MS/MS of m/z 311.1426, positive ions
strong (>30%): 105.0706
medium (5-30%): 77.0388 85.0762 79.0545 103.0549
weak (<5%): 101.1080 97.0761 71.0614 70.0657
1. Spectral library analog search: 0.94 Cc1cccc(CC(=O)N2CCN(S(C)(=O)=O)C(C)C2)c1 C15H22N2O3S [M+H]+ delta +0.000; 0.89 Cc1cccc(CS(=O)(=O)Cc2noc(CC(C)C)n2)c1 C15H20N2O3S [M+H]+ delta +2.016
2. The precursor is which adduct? [M+H]+
3. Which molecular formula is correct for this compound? C15H22N2O3S
4. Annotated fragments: 105.0706 C8H9+; 103.0549 C8H7+; 79.0545 C6H7+; 77.0388 C6H5+
5. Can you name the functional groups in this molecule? amide; sulfonamide; benzene ring; piperazine
6. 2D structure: Cc1ccccc1CC(=O)N1CCN(S(C)(=O)=O)C(C)C1
7. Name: 1-[(3S)-4-methanesulfonyl-3-methylpiperazin-1-yl]-2-(2-methylphenyl)ethan-1-one
8. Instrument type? Bruker timsTOF Pro 2
9. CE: 60 eV
10. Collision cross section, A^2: 166.6
